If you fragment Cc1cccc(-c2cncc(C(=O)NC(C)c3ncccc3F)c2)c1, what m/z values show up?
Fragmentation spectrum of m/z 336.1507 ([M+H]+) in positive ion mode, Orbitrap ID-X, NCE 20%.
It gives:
**abundant [over 30%]** 124.056	196.076	213.102	336.151
**low abundance [up to 5%]** 142.066
